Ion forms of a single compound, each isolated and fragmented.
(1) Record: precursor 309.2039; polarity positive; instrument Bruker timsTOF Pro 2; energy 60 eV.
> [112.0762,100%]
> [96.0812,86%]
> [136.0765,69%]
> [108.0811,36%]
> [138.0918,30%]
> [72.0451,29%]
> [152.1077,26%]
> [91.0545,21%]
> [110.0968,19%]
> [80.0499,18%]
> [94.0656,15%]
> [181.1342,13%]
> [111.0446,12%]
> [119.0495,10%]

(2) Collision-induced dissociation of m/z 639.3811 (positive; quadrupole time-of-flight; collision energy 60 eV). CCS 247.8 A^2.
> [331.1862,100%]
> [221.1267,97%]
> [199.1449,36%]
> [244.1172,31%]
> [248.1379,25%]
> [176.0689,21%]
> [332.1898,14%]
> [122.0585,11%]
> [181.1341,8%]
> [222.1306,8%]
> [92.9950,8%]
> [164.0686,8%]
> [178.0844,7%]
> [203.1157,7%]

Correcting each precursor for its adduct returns 308.1966 from 309.2039 as [M+H]+, 308.1959 from 639.3811 as [2M+Na]+.
{"formula": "C14H24N6O2", "fragments": "from the [M+H]+ precursor, 138.0918 C8H12NO+; 136.0765 C8H10NO+; 112.0762 C6H10NO+; 108.0811 C7H10N+; 96.0812 C6H10N+", "smiles": "N1(Cc2nnnn2C2CC2)CCCC(O)(CC(=O)N(C)C)C1"}
